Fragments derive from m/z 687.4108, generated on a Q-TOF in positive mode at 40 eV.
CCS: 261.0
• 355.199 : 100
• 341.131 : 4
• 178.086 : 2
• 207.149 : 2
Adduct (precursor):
[2M+Na]+
Neutral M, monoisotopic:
332.2100
Which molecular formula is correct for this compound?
C19H28N2O3
Which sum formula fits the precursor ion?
C38H56N4NaO6+
Unsaturation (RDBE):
7
What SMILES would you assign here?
COc1ccc(CNC(=O)CC2CCCCCC2)cc1NC(C)=O
